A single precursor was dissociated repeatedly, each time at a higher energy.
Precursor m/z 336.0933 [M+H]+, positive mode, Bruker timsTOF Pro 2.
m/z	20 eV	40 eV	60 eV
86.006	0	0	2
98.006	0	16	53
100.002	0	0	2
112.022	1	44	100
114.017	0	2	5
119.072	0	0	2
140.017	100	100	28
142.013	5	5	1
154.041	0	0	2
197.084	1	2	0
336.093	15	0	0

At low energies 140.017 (C6H6NOS+) dominates the spectrum; 112.022 (C5H6NS+) does so at high energies.
{"fragments": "140.017 C6H6NOS+; 112.022 C5H6NS+; 98.006 C4H4NS+", "formula": "C16H18ClN3OS", "smiles": "O=C(CCc1nccs1)N1CCN(c2cccc(Cl)c2)CC1"}
